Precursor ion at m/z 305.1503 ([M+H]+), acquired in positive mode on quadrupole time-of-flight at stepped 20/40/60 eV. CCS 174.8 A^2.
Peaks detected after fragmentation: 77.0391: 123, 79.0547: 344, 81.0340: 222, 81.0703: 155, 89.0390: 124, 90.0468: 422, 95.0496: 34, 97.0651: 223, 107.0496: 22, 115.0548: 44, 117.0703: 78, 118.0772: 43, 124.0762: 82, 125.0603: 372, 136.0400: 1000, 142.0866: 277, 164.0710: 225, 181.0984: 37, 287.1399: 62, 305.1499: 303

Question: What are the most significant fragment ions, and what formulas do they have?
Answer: 164.0710 C9H10NO2+, 142.0866 C7H12NO2+, 136.0400 C7H6NO2+, 125.0603 C7H9O2+, 97.0651 C6H9O+, 90.0468 C7H6+, 81.0340 C5H5O+, 79.0547 C6H7+
Question: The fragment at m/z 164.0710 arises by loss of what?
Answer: C7H11NO2
Question: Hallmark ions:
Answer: 77.0391 = phenyl
Question: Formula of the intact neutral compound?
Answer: C16H20N2O4
Question: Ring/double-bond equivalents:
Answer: 8
Question: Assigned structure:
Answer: CCC(NC(=O)C1CC2CCC1O2)c1cccc([N+](=O)[O-])c1
